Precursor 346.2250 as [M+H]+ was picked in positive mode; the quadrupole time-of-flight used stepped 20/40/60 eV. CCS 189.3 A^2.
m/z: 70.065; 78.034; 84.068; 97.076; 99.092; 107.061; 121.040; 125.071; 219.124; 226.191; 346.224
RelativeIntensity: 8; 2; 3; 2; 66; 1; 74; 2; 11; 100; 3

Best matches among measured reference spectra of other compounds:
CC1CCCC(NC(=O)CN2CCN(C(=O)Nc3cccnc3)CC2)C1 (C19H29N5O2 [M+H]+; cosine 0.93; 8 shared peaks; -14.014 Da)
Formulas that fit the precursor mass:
C18H27N5O2 (+3.6 ppm), C13H25F2N9 (-6.9 ppm), C13H27F4N5O (+7.4 ppm), C15H28F5N3 (-7.6 ppm); 17 CHNOPSFCl formulas within 10 ppm
Determine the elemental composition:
C18H27N5O2
What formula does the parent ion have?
C18H28N5O2+
Which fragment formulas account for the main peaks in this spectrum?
226.191 C12H24N3O+, 121.040 C6H5N2O+, 99.092 C5H11N2+
Proposed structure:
CC1CCCCN1C(=O)CN1CCN(C(=O)Nc2cccnc2)CC1
What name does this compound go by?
4-[2-(2-methylpiperidin-1-yl)-2-oxoethyl]-N-(pyridin-3-yl)piperazine-1-carboxamide
